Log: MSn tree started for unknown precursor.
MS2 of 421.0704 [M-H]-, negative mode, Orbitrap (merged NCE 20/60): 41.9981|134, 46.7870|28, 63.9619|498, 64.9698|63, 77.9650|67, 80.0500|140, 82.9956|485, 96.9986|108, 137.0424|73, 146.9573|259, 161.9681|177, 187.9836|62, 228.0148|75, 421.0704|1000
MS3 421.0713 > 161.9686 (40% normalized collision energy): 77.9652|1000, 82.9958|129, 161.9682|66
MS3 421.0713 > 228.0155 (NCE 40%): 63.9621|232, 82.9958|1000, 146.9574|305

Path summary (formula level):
C19H21N2O3S3- -(C15H17NOS)-> C4H4NO2S2-
C19H21N2O3S3- -(C10H11NOS)-> C9H10NO2S2-
FORMULA	C19H22N2O3S3
NAME	N-[2-(4,5,6,7-TETRAHYDRO-1-BENZOTHIOPHENE-2-CARBONYL)-2-AZABICYCLO[2.2.1]HEPTAN-5-YL]THIOPHENE-2-SULFONAMIDE
SMILES	O=C(c1cc2c(s1)CCCC2)N1CC2CC1CC2NS(=O)(=O)c1cccs1
